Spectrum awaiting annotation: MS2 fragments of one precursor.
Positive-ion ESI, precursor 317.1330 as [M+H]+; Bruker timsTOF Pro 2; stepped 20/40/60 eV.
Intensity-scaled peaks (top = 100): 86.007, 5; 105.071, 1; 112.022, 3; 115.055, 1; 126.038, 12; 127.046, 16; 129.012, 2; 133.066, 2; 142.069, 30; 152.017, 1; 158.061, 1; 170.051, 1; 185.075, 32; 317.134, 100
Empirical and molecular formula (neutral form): C17H20N2O2S. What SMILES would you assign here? CC(C)(C)c1ncsc1C(=O)NC1c2ccccc2CC1O.
